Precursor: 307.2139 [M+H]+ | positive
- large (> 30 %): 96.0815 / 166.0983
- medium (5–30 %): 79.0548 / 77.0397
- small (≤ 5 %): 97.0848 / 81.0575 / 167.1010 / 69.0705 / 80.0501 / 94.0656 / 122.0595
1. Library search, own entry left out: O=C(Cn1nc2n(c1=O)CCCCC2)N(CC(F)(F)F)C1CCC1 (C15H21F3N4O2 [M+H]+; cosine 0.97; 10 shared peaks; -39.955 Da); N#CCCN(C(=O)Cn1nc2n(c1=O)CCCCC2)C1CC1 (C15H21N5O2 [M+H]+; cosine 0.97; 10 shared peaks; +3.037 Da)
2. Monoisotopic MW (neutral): 306.2056
3. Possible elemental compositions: C16H26N4O2 (+3.4 ppm), C16H34OS2 (+5.0 ppm), C11H24F2N8 (-8.4 ppm); 12 CHNOPSFCl formulas within 10 ppm
4. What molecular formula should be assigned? C16H26N4O2
5. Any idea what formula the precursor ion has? C16H27N4O2+
6. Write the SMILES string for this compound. CC(C)CN(C(=O)Cn1nc2n(c1=O)CCCCC2)C1CC1
7. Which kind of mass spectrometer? Bruker timsTOF Pro 2
8. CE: 60 eV
9. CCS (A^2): 174.9
